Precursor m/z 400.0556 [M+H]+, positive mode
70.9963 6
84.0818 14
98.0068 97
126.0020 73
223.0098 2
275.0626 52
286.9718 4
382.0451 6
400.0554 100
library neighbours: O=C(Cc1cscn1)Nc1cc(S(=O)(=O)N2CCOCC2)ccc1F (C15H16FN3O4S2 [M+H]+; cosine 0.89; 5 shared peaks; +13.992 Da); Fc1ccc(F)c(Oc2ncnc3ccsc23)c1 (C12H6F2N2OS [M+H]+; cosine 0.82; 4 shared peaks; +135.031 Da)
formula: C16H18ClN3O3S2
fragments: 382.0451 C16H17ClN3O2S2+, 286.9718 C10H8ClN2O2S2+, 275.0626 C11H16ClN2O2S+, 126.0020 C5H4NOS+, 98.0068 C4H4NS+, 84.0818 C5H10N+
groups: amide, sulfonamide, benzene ring, piperidine, thiazole, aryl chloride
smiles: O=C(Cc1cscn1)Nc1ccc(Cl)c(S(=O)(=O)N2CCCCC2)c1
instrument: Bruker timsTOF Pro 2
collision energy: 20/40/60 eV combined
ccs: 188.6
